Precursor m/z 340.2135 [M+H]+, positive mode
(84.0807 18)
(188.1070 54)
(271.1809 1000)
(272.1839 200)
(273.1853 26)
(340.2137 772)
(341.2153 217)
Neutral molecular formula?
C19H25N5O
Annotated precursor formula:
C19H26N5O+
Major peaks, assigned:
271.1809 C17H23N2O+, 188.1070 C12H14NO+
SMILES:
O=C(c1ccc(CN2CCCC2Cn2cncn2)cc1)N1CCCC1
MS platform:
Bruker timsTOF Pro 2
Collision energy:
20 eV
Collision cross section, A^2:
176.6
